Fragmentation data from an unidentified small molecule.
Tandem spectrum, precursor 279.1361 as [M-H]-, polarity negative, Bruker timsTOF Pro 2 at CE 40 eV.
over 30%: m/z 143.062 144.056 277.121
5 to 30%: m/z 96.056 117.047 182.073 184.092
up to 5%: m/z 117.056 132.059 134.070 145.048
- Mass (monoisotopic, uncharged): 280.1436
- Which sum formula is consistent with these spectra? C15H16N6
- Total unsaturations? 11
- Propose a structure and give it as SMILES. Cc1nc2n(n1)CC(Nc1cnc3ccccc3n1)CC2
- Exam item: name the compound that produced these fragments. N-{2-methyl-5H,6H,7H,8H-[1,2,4]triazolo[1,5-a]pyridin-6-yl}quinoxalin-2-amine
